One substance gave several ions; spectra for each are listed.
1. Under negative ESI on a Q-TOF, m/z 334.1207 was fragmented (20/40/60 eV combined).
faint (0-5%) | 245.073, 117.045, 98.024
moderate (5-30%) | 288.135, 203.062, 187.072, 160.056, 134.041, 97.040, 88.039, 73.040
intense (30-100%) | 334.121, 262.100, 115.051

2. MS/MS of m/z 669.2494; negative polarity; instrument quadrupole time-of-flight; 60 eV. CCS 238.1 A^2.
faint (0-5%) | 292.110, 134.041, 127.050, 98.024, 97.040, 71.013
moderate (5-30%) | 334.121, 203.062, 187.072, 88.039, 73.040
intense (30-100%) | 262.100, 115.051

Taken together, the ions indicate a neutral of 335.1280 from 334.1207 as [M-H]-; 335.1283 from 669.2494 as [2M-H]-.
1. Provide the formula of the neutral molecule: C16H18FN3O4
2. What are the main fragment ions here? from the [M-H]- precursor, 262.100 C13H13FN3O2-; 187.072 C7H11N2O4-; 160.056 C10H7FN-; 134.041 C8H5FN-; 115.051 C4H7N2O2-
3. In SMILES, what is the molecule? CC(=O)NC(Cc1c[nH]c2cc(F)ccc12)C(=O)NCCC(=O)O
